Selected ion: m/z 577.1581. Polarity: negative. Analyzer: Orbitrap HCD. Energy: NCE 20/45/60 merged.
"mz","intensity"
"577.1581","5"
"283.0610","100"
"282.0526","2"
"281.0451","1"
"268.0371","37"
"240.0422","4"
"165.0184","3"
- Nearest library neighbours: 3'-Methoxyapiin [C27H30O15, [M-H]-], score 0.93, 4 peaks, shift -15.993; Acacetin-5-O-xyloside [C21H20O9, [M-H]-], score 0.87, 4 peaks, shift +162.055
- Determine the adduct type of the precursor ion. [M-H]-
- Candidate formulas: C14H31F4N8O8PS (-1.0 ppm), C17H33F2N8O6PS2 (-2.8 ppm), C27H30O14 (+3.1 ppm); 390 CHNOPSFCl formulas within 5 ppm
- Molecular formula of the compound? C27H30O14
- Determine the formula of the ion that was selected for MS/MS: C27H29O14-
- SMILES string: C1(O)C(O)COC(OCC2OC(Oc3cc(OC)cc4oc(-c5ccc(O)cc5)cc(=O)c34)C(O)C(O)C2O)C1O
- Annotated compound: Yuankanin
